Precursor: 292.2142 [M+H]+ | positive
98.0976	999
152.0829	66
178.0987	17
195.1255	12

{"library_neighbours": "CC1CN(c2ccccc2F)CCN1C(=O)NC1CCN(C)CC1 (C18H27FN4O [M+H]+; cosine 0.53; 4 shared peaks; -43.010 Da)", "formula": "C15H25N5O", "precursor_ion": "C15H26N5O+", "smiles": "COc1ccnc(N2CCN(CC3CCNCC3)CC2)n1", "instrument": "Bruker timsTOF Pro 2", "collision_energy": "40 eV", "ccs": "171.2"}
